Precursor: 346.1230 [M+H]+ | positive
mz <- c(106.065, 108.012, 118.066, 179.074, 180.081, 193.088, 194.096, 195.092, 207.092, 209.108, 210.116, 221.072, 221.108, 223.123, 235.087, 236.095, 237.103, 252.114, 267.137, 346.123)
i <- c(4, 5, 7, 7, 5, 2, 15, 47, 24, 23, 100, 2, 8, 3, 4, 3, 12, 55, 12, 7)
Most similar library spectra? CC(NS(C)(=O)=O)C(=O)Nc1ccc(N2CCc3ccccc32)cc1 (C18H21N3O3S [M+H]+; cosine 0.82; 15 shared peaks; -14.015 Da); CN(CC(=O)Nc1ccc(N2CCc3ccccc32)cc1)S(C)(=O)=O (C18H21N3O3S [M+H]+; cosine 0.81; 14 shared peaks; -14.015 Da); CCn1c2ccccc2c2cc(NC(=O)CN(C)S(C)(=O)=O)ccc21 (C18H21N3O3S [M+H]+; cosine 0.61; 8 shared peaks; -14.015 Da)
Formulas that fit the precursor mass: C10H19N9OS2 (+0.9 ppm), C17H19N3O3S (+2.9 ppm), C9H17F6N3O4 (+9.8 ppm); 72 CHNOPSFCl formulas within 10 ppm
MolecularFormula: C17H19N3O3S
Note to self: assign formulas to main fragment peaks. 252.114 C15H14N3O+, 207.092 C14H11N2+, 195.092 C13H11N2+
Report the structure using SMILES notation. CS(=O)(=O)NCC(=O)Nc1ccc(N2CCc3ccccc32)cc1
Instrument: Bruker timsTOF Pro 2
Energy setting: 40 eV
